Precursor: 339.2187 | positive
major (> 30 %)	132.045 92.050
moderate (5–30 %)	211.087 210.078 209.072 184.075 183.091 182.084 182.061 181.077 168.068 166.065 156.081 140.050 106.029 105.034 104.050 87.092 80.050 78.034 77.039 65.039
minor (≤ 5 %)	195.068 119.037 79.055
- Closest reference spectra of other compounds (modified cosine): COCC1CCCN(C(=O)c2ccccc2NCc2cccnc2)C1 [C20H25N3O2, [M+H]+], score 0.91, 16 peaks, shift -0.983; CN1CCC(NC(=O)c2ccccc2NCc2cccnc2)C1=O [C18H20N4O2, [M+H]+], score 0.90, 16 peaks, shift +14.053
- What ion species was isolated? [M+H]+
- Computed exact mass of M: 338.2107
- Which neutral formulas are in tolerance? C12H28ClFN8 (+1.4 ppm), C20H26N4O (+2.3 ppm), C19H30O5 (+6.2 ppm); 24 CHNOPSFCl formulas within 10 ppm
- Which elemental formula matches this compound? C20H26N4O
- Fragment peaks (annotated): 166.065 C12H8N+; 132.045 C8H6NO+; 92.050 C6H6N+
- Interpret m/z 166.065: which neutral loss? C8H19N3O
- Resolved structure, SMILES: c1cccc(C(=O)N2CCN(C(C)C)CC2)c1NCc1cccnc1
- Proper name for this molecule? 2-[4-(propan-2-yl)piperazine-1-carbonyl]-N-[(pyridin-3-yl)methyl]aniline
- MS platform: Bruker timsTOF Pro 2
- Energy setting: 60 eV
- CCS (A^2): 174.7
